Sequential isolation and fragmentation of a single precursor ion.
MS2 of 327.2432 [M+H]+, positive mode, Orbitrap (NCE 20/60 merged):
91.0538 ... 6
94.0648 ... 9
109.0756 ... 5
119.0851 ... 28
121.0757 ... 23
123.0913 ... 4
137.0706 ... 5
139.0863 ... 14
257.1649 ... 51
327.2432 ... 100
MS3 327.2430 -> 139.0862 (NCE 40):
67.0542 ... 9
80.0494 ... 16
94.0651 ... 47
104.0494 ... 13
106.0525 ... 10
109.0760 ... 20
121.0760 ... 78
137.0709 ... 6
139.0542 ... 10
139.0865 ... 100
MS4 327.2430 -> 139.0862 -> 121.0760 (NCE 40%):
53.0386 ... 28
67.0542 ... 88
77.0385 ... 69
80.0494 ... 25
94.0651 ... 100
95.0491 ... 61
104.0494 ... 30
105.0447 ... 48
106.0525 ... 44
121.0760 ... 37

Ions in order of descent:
C21H31N2O+ -(C14H20)-> C7H11N2O+ -(H2O)-> C7H9N2+
{"formula": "C21H30N2O", "class": "Ethers", "smiles": "CCC(CC)Nc1cc(C)nc(Oc2c(C)cc(C)cc2C)c1C"}
